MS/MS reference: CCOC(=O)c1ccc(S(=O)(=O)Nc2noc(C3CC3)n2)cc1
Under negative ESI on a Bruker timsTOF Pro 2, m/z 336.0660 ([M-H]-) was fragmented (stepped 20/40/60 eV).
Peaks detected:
strong (>30%): 149.0613 165.0561 213.0233 336.0661
medium (5-30%): 92.0276 120.0220 137.0247 253.0295
weak (<5%): 76.0320 93.0346 136.0165 224.9982
Collision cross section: 182.5
